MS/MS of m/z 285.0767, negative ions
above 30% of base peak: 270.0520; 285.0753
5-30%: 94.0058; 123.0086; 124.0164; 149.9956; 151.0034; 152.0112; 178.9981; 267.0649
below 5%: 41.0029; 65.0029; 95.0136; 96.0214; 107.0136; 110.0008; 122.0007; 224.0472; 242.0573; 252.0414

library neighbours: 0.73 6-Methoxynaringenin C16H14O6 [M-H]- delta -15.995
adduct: [M-H]-
formula: C16H14O5
fragments: 270.0520 C15H10O5-, 267.0649 C16H11O4-, 178.9981 C8H3O5-, 151.0034 C7H3O4-, 149.9956 C7H2O4-, 124.0164 C6H4O3-, 123.0086 C6H3O3-, 94.0058 C5H2O2-
class: Flavonoids / O-methylated flavonoids
smiles: COc1cc2c(cc1O)OC(c1ccccc1)C(O)C2=O
name: 7-Hydroxy-6-methoxydihydroflavonol
reported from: Dalbergia ecastaphyllum
instrument: Orbitrap ID-X
collision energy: NCE 20/30/45/60 merged
